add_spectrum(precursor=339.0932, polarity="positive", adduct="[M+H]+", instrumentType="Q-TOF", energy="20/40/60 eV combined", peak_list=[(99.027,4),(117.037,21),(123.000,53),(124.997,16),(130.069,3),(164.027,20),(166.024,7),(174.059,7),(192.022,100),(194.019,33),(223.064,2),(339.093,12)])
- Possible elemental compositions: C7H21ClFN6O2PS (+0.7 ppm), C16H19ClN2O2S (+1.0 ppm), C17H17F2O3P (-7.1 ppm), C14H12F2N4O4 (+9.6 ppm), C9H20ClFN2O8 (-9.8 ppm); 101 CHNOPSFCl formulas within 10 ppm
- Based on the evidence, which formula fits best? C16H19ClN2O2S
- Determine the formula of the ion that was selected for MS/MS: C16H20ClN2O2S+
- Major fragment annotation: 192.022 C10H7ClNO+; 174.059 C7H12NO2S+; 164.027 C9H7ClN+; 130.069 C6H12NS+; 117.037 C5H9OS+; 99.027 C5H7S+
- Molecular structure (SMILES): CN(C(=O)c1c(Cl)c2ccccc2n1C)C1CCS(=O)CC1
